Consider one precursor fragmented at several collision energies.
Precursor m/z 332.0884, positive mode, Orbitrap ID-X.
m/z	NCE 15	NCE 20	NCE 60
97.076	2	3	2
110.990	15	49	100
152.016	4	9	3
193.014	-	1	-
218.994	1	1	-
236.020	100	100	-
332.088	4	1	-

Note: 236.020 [C11H10NOS2+] is the top peak at low CE, replaced by 110.990 [C5H3OS+] once the energy is high.
Precursor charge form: [M+H]+
Major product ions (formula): 236.020 C11H10NOS2+; 110.990 C5H3OS+
MolecularFormula: C16H17N3OS2
Structure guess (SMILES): Cc1cc(C)n(C(CNC(=O)c2cccs2)c2cccs2)n1
